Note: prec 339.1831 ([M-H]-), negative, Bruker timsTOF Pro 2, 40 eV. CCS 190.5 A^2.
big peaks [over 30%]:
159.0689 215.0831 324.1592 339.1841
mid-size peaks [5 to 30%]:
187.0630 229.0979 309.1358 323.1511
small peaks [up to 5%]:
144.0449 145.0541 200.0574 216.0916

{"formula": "C19H24N4O2", "smiles": "CCN(Cc1cnn(CC)c1)C(=O)c1ccc2c(c1)C(C)(C)C(=O)N2"}
